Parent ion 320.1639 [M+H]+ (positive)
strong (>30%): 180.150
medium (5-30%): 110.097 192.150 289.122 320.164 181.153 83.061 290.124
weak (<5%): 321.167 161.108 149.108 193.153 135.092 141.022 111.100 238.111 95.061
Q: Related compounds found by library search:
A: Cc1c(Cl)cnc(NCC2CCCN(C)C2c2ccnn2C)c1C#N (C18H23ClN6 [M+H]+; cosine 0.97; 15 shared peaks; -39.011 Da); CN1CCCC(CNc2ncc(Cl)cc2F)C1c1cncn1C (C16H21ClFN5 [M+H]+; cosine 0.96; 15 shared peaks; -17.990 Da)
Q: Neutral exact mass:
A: 319.1564
Q: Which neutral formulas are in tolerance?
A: C16H22ClN5 (+0.8 ppm), C14H18FN7O (+2.9 ppm), C15H26ClNO4 (+5.0 ppm), C19H20F3N (+5.8 ppm), C16H27ClFNS (+9.2 ppm); 32 CHNOPSFCl formulas within 10 ppm
Q: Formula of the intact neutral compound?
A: C16H22ClN5
Q: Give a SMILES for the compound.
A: CN1CCCC(CNc2ccc(Cl)cn2)C1c1cncn1C
Q: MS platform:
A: Bruker timsTOF Pro 2
Q: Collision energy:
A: 20 eV
Q: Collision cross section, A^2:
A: 176.0
